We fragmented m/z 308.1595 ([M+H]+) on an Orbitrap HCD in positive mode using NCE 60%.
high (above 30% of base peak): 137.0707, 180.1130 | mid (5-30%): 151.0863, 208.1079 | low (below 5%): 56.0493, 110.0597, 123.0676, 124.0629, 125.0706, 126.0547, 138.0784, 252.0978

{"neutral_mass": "307.1532", "candidate_formulas": "C10H22ClN7O2 (-0.4 ppm), C14H24F2NO2P (+3.1 ppm), C15H21N3O4 (-3.2 ppm); 10 CHNOPSFCl formulas within 5 ppm", "formula": "C15H21N3O4", "smiles": "COc1cc(N2CCN(C(=O)OC(C)(C)C)CC2=O)ccn1"}
